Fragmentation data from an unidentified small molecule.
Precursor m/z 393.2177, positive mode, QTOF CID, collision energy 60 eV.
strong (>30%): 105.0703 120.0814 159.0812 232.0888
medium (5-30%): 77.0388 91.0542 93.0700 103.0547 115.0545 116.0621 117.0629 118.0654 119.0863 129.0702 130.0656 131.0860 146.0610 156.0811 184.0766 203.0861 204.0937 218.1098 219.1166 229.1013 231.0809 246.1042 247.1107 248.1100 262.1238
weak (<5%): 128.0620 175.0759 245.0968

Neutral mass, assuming [M+H]+: 393.2177 - 1.0073 = 392.2104 Da.
For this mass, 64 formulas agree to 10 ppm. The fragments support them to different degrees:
C24H28N2O3 +1.1 ppm, 94%
C19H29ClN6O +3.3 ppm, 82%
C18H29N6O2P +3.7 ppm, 86%
C17H25FN8O2 +5.0 ppm, 94%
Rather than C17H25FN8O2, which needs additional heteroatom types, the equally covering C24H28N2O3 is selected (+1.1 ppm, RDBE 12).
Can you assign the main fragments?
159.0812 C11H11O+, loss of C13H18N2O2
156.0811 C11H10N+, loss of C13H19NO3
131.0860 C10H11+, loss of C14H18N2O3
130.0656 C9H8N+, loss of C15H21NO3
120.0814 C8H10N+, loss of C16H19NO3
115.0545 C9H7+, loss of C15H22N2O3
105.0703 C8H9+, loss of C16H20N2O3
93.0700 C7H9+, loss of C17H20N2O3
91.0542 C7H7+, loss of C17H22N2O3; benzyl/tropylium
Our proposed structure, Cc1ccc2c(CC(=O)NCc3ccccc3CN3CCOCC3)coc2c1C, matches the formula C24H28N2O3.
